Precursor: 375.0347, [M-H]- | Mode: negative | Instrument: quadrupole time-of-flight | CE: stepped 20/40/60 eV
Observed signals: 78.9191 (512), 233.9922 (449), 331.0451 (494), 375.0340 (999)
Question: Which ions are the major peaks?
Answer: 331.0451 C16H16BrN2O-, 233.9922 C11H9BrN-, 78.9191 Br-
Question: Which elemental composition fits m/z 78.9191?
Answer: Br-
Question: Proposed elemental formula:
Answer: C17H17BrN2O3
Question: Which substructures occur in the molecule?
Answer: carboxylic acid, amide, benzene ring, pyrrolidine, aryl bromide
Question: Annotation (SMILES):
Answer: Cn1c(C(=O)N2CCC(C(=O)O)C2)ccc1-c1ccccc1Br
